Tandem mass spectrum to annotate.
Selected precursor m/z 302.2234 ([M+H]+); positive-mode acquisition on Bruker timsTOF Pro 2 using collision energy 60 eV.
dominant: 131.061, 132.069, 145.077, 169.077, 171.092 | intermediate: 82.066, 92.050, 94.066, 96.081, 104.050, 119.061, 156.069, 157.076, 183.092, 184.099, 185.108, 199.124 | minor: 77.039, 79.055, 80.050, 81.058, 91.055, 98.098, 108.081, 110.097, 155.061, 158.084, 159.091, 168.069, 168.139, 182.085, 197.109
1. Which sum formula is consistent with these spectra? C18H27N3O
2. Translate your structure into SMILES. CC(C)C(O)CN1CCC(Cc2nc3ccccc3[nH]2)CC1
3. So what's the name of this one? 1-{4-[(1H-1,3-benzodiazol-2-yl)methyl]piperidin-1-yl}-3-methylbutan-2-ol
